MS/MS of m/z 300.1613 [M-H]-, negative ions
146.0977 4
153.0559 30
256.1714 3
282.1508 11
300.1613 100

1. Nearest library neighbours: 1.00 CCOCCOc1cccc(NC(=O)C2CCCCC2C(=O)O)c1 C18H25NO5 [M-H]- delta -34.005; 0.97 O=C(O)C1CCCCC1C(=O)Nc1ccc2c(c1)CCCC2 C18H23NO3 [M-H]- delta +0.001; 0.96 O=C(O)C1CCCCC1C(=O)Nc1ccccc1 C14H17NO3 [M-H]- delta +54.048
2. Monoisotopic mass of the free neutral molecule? 301.1678
3. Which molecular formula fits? C18H23NO3
4. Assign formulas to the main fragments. 282.1508 C18H20NO2-; 153.0559 C8H9O3-; 146.0977 C10H12N-
5. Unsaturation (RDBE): 8
6. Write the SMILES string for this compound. O=C(O)C1CCCCC1C(=O)Nc1cccc2c1CCCC2
7. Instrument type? Orbitrap ID-X
8. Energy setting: NCE 20%
